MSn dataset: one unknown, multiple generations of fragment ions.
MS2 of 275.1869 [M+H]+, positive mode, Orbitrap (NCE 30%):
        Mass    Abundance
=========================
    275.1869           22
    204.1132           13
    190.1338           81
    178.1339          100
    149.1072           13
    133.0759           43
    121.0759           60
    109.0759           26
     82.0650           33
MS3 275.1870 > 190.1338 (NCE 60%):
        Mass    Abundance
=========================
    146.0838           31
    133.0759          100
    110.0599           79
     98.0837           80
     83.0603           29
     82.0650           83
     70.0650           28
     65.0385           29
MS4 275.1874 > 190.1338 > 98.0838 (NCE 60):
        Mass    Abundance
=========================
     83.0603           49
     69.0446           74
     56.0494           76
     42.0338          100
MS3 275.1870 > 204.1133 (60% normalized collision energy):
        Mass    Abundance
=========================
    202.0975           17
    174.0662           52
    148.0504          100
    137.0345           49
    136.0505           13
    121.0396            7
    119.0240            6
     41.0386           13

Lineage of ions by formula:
C15H23N4O+ -(C4H7NO)-> C11H16N3+ -(C6H6N)-> C5H10N2+
C15H23N4O+ -(C4H9N)-> C11H14N3O+
Which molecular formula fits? C15H22N4O. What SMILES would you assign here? c1(N2CCN(C)CC2)ncccc1CNC(=O)C1CC1.
